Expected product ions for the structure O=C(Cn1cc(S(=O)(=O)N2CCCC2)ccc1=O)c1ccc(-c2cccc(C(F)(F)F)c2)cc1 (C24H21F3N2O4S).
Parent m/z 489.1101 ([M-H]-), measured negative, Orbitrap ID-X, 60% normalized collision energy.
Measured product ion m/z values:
63.9619 53 O2S-
64.9697 100 HO2S-
81.0215 10
95.0133 6
134.0274 22 C4H8NO2S-
143.9881 4
326.0782 3
354.0730 12
